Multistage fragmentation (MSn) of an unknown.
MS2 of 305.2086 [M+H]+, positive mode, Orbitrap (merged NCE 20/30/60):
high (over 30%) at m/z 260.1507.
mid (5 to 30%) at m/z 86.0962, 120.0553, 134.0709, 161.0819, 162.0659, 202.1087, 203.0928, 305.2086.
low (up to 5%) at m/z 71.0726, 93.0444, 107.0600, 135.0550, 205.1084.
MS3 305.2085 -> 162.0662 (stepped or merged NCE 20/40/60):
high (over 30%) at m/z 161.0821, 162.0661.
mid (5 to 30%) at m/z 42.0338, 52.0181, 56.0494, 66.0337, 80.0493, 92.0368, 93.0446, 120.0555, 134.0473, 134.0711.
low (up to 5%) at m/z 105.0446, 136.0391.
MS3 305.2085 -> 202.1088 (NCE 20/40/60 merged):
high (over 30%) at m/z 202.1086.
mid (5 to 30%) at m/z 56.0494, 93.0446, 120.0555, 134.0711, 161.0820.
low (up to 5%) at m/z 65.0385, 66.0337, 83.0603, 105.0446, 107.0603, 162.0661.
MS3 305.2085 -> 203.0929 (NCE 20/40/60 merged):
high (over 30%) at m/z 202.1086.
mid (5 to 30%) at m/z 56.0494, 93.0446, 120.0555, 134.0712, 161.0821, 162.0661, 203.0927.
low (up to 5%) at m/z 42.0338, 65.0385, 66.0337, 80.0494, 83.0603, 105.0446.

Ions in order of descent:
C15H25N6O+ -(C7H17N3)-> C8H8N3O+
C15H25N6O+ -(C5H13NO)-> C10H12N5+
C15H25N6O+ -(C5H14N2)-> C10H11N4O+
FORMULA	C15H24N6O
SMILES	Cc1nn(C)c(-n2ccnc2C)c1C(=O)NC(C)CN(C)C
